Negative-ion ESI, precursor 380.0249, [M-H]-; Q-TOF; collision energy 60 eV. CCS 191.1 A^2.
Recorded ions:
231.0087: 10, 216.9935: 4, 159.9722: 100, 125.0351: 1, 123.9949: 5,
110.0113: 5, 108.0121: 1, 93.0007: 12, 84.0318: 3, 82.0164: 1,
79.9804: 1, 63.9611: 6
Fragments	231.0087 C9H9Cl2N2O-, 159.9722 C6H4Cl2N-, 93.0007 C2H5O2S-
Formula	C13H17Cl2N3O4S
Groups	amide, sulfonamide, benzene ring, aryl chloride
Smiles	CCS(=O)(=O)NCC(=O)N(C)CC(=O)Nc1ccc(Cl)c(Cl)c1
